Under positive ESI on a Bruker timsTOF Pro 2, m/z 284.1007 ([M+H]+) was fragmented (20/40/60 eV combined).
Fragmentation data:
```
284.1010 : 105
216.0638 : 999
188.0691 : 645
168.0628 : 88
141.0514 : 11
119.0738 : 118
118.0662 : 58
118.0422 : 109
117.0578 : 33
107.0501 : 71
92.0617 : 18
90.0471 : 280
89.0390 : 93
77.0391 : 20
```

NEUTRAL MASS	283.0932
PRECURSOR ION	C13H13F3N3O+
FRAGMENTS	216.0638 C10H9F3NO+, 188.0691 C9H9F3N+, 117.0578 C8H7N+, 107.0501 C7H7O+, 89.0390 C7H5+
FORMULA	C13H12F3N3O
RDBE	8
GROUPS	amide; benzene ring; pyrazole; trifluoromethyl
SMILES	O=C(NCC(F)(F)F)c1ccc(Cn2cccn2)cc1
